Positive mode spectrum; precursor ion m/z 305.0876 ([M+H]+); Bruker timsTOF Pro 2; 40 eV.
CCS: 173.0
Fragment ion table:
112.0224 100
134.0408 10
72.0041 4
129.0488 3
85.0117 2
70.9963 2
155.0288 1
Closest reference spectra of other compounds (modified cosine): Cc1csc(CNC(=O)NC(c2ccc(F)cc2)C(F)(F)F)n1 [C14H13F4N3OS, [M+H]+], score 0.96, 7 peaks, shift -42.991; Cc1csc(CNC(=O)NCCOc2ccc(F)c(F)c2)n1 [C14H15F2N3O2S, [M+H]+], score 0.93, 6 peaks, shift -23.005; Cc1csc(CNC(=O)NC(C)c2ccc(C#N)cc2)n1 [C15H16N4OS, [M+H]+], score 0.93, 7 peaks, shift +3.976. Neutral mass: 304.0794. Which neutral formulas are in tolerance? C14H13FN4OS (+3.0 ppm), C14H16N4S2 (-4.3 ppm), C12H15F2N2O3P (+4.9 ppm), C11H9FN8O2 (-9.6 ppm); 57 CHNOPSFCl formulas within 10 ppm. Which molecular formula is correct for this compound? C14H13FN4OS. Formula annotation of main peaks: 134.0408 C8H5FN+. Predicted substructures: nitrile, urea, benzene ring, thiazole, aryl fluoride. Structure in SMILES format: Cc1csc(CNC(=O)NCc2ccc(C#N)cc2F)n1.
